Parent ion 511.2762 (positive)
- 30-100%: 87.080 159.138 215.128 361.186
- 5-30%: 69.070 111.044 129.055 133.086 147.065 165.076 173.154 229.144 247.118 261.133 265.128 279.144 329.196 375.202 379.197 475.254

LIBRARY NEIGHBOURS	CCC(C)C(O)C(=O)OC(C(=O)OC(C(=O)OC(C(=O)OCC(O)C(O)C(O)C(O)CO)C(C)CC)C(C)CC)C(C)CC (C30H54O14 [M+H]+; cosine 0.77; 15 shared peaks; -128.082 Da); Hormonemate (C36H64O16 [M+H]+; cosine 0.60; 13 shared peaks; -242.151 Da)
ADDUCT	[M+H]+
CANDIDATE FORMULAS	C23H44FN2O5PS (-0.7 ppm), C23H42O12 (+2.5 ppm), C18H40ClN10O3P (-4.3 ppm), C20H37F3N8O2S (-4.5 ppm); 103 CHNOPSFCl formulas within 5 ppm
FORMULA	C23H42O12
CLASS	Organic acids and derivatives > Peptidomimetics > Depsipeptides
SMILES	C(O)(C(=O)OC(C(=O)OC(C(=O)OCC(O)C(O)C(O)C(O)CO)C(C)CC)C(C)C)C(C)CC
INSTRUMENT	Orbitrap ID-X
COLLISION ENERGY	NCE 20%
